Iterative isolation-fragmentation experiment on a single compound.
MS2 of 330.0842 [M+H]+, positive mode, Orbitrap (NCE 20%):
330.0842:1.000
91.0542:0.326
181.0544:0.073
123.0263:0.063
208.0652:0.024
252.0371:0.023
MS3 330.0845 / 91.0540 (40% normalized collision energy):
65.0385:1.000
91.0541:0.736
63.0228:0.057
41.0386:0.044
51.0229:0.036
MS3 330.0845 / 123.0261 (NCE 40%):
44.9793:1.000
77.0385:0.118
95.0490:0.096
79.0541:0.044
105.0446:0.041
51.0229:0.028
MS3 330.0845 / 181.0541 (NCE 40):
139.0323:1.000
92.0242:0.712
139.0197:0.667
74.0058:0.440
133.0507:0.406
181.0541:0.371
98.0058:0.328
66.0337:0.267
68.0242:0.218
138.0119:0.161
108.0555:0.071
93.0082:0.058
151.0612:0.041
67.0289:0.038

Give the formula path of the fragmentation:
C15H16N5S2+, minus C8H9N5S2 gives C7H7+
C15H16N5S2+, minus C8H9N5S gives C7H7S+
What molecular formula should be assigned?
C15H15N5S2
Enter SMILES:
CSc1nc(C)cc(-n2cnc(SCc3ccccc3)n2)n1
